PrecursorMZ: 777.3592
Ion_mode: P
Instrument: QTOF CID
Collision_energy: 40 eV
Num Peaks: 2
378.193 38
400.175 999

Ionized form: [2M+Na]+. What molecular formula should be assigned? C21H23N5O2. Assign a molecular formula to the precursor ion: C42H46N10NaO4+.
